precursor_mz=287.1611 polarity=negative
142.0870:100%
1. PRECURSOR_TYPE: [M-H]-
2. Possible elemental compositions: C13H24N2O5 (-0.5 ppm), C14H20N6O (-5.1 ppm), C17H24N2S (+8.2 ppm), C9H20N8O3 (+8.8 ppm), C13H24F4O2 (-9.9 ppm); 15 CHNOPSFCl formulas within 10 ppm
3. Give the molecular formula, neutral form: C13H24N2O5
4. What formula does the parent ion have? C13H23N2O5-
5. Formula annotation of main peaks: 142.0870 C7H12NO2-
6. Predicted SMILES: COCC(COC)NC(=O)N1CCC(C)C(C(=O)O)C1
7. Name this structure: 1-[(1,3-dimethoxypropan-2-yl)carbamoyl]-4-methylpiperidine-3-carboxylic acid
8. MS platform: Bruker timsTOF Pro 2
9. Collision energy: 40 eV
10. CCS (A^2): 188.0
